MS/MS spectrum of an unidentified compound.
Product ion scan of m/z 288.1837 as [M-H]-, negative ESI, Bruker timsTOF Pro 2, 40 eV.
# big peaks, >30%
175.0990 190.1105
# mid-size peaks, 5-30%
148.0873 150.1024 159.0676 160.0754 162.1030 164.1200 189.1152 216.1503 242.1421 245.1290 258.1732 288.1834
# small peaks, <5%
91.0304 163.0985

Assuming [M-H]-, what neutral mass results? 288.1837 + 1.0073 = 289.1910 Da.
Accurate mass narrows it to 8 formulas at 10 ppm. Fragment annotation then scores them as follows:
C15H23N5O +2.5 ppm, 100%
C13H28N3O2P -3.2 ppm, 73%
C14H28ClN3O -3.9 ppm, 34%
C10H23F4N5 +7.0 ppm, 16%
C14H27NO5 +7.1 ppm, 82%
Formula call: C15H23N5O | +2.5 ppm | RDBE 7
Fragment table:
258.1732 C14H20N5-, loss of formaldehyde (CH2O)
242.1421 C13H16N5-, loss of C2H6O
190.1105 C9H12N5-, loss of C6H10O
175.0990 C9H11N4-, loss of C6H11NO
159.0676 C8H7N4-, loss of C7H15NO
Fragment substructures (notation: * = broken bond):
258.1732 *CC(Nc1ccc2nnc(C(C)(C)C)n2n1)C(*)(C)C
242.1421 *C(Nc1ccc2nnc(C(C)(C)C)n2n1)C(*)(C)C
190.1105 *Nc1ccc2nnc(C(C)(C)C)n2n1
175.0990 *c1ccc2nnc(C(C)(C)C)n2n1
Confirmed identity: 3-tert-butyl-N-(2,2-dimethyloxolan-3-yl)-[1,2,4]triazolo[4,3-b]pyridazin-6-amine, C15H23N5O, CC(C)(C)c1nnc2ccc(NC3CCOC3(C)C)nn12
